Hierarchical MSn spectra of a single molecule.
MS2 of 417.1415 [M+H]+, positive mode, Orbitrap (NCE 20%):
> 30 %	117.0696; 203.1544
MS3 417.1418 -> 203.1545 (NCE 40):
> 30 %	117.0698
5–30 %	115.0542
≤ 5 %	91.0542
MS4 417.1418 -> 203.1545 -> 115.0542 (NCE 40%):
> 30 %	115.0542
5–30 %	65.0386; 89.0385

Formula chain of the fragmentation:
C20H25N4O2S2+ -(C7H6N2O2S2)-> C13H19N2+ -(C4H12N2)-> C9H7+
{"formula": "C20H24N4O2S2", "smiles": "NS(=O)(=O)c1ccc(NC(=S)N2CCN(CC=Cc3ccccc3)CC2)cc1"}
